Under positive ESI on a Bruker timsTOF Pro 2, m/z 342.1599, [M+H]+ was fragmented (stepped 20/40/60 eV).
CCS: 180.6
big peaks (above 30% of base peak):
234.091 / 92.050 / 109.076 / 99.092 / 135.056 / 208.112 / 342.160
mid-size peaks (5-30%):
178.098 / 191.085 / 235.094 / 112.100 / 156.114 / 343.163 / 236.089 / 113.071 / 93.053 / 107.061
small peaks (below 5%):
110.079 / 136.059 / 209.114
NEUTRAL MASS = 341.1522
FORMULA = C14H23N5O3S
GROUPS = tertiary amine; sulfonamide; urea; pyridine; piperazine
SMILES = CS(=O)(=O)N1CCN(CCNC(=O)NCc2ccccn2)CC1
